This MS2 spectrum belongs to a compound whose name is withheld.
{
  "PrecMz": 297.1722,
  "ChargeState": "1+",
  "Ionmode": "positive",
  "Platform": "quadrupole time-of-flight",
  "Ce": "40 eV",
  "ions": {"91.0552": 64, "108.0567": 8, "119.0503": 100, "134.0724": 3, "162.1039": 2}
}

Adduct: [M+H]+
Formula: C17H20N4O
Smiles: Cc1ccccc1C(=O)NC1CCN(c2cnccn2)CC1
